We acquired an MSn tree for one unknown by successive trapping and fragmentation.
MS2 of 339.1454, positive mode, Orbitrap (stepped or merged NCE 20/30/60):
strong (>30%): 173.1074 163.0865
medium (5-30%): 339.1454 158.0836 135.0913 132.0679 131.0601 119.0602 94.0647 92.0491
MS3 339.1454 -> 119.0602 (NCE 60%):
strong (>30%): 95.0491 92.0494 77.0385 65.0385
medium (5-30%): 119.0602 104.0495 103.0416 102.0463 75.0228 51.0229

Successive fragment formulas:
C18H19N4O3+ -(C11H12N2O3)-> C7H7N2+
Adduct	[M+H]+
Formula	C18H18N4O3
Smiles	CC(C)C(NC(=O)c1ccc(C(=O)O)cn1)c1nc2ccccc2[nH]1
